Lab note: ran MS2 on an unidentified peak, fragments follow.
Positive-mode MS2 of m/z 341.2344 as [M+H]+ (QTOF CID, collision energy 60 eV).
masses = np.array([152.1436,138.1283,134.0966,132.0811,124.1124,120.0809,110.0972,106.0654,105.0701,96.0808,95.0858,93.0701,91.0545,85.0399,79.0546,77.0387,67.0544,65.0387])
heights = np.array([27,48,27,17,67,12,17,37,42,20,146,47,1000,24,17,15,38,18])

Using [M+H]+, the arithmetic 341.2344 - 1.0073 gives 340.2271 Da for M.
Accurate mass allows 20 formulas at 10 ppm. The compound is C20H28N4O (+2.4 ppm, 9 rings plus double bonds).
Explaining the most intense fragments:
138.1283 C9H16N+, loss of C11H13N3O
124.1124 C8H14N+, loss of C12H15N3O
95.0858 C7H11+, loss of C13H18N4O
93.0701 C7H9+, loss of C13H20N4O
91.0545 C7H7+, loss of C13H22N4O; benzyl/tropylium
Solution: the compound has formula C20H28N4O and SMILES Cc1nnc(CN2CCN(Cc3ccccc3)C3(CCCCC3)C2)o1.
